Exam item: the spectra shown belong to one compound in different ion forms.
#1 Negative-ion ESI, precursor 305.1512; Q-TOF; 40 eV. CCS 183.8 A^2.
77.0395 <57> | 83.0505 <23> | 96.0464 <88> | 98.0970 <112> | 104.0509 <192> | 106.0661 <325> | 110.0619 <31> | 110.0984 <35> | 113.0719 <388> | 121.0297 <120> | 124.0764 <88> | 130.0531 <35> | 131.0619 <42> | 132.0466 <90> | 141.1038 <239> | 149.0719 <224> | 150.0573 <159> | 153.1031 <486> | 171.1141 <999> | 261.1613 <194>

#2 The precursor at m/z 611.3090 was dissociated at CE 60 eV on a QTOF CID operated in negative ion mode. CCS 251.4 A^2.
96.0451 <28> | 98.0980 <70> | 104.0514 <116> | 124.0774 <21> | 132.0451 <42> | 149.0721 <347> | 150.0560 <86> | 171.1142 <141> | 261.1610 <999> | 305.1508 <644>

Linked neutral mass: 306.1585 from 305.1512 as [M-H]-, 306.1581 from 611.3090 as [2M-H]-
FORMULA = C16H22N2O4
FRAGMENTS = from the [2M-H]- precursor, 305.1508 C16H21N2O4-, 261.1610 C15H21N2O2-, 171.1142 C8H15N2O2-, 149.0721 C8H9N2O-, 104.0514 C7H6N-
SMILES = c1cc(C(=O)O)ccc1CNC(=O)NC1CCOC(CC)C1
